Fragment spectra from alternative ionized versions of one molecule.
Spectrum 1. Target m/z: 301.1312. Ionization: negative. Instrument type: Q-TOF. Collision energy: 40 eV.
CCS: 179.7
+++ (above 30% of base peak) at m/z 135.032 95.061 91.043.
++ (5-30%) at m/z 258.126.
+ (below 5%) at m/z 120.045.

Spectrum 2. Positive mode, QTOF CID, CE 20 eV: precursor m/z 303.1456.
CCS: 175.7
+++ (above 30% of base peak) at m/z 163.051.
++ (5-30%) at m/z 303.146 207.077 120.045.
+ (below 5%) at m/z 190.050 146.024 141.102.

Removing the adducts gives 302.1385 from 301.1312 as [M-H]-, 302.1383 from 303.1456 as [M+H]+.
formula	C15H18N4O3
fragments	from the [M+H]+ precursor, 207.077 C10H11N2O3+, 163.051 C8H7N2O2+, 146.024 C8H4NO2+, 120.045 C7H6NO+
smiles	Cc1cc(C)n(CCOC(=O)c2ccc(NC(N)=O)cc2)n1
